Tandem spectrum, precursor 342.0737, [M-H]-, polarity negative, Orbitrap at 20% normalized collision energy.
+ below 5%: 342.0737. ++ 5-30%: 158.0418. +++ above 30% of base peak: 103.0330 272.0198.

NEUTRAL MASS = 343.0802
FORMULA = C14H15F2N3O3S
PRECURSOR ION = C14H14F2N3O3S-
SMILES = CN=C1SC(CC(=O)Nc2ccc(OC(F)F)cc2)C(=O)N1C
